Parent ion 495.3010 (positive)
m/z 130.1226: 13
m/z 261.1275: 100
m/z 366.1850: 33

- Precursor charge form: [M]+
- Empirical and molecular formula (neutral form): C33H39N2O2+
- Compound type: Anilides
- Putative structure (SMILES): Cc1ccc(-c2ccc3c(c2)C=C(C(=O)Nc2ccc(C[N+](C)(C)C4CCOCC4)cc2)CCC3)cc1
- Which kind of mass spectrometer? Orbitrap ID-X
- Which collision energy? NCE 20
